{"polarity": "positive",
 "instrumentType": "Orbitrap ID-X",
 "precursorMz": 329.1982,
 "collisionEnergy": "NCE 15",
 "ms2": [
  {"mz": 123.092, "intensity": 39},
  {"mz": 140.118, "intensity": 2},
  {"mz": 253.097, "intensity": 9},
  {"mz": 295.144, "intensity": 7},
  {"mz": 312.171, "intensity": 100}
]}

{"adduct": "[M+H]+", "precursor_ion": "C18H25N4O2+", "formula": "C18H24N4O2", "rdbe": "9", "smiles": "COc1cccc2c1CCC2(N)C(=O)NCc1ccn(C(C)C)n1"}
